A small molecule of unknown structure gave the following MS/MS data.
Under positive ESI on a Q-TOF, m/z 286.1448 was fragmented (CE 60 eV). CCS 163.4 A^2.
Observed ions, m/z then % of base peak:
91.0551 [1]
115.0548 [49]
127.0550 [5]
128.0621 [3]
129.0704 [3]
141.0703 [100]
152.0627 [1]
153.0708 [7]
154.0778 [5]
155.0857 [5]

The [M+H]+ assignment implies a neutral mass of 286.1448 - 1.0073 = 285.1375 Da.
Even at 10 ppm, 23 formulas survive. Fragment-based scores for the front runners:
C17H19NO3 +3.6 ppm, 100%
C15H16FN5 -5.1 ppm, 100%
C10H16FN7O2 +9.0 ppm, 97%
The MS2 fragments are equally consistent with C17H19NO3 and with C15H16FN5; C17H19NO3 is the formula (+3.6 ppm, RDBE 9).
How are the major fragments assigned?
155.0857 C12H11+, loss of C5H9NO3
154.0778 C12H10+, loss of C5H10NO3
153.0708 C12H9+, loss of C5H11NO3
141.0703 C11H9+, loss of C6H11NO3
129.0704 C10H9+, loss of C7H11NO3
128.0621 C10H8+, loss of C7H12NO3
127.0550 C10H7+, loss of C7H13NO3
Likely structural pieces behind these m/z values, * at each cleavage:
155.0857 *CCc1ccc2ccccc2c1
154.0778 *CCc1ccc2ccccc2c1
153.0708 *CCc1ccc2ccccc2c1
141.0703 *Cc1ccc2ccccc2c1
Spectrum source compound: CC(CNC(=O)CCc1ccc2ccccc2c1)C(=O)O, C17H19NO3.
